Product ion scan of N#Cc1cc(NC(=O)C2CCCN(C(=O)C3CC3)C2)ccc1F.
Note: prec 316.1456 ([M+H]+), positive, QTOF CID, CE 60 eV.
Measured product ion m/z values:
# over 30%
84.0818 135.0359 112.0761
# 5 to 30%
163.0302 69.0345 108.0250
# up to 5%
82.0654 137.0519 67.0562
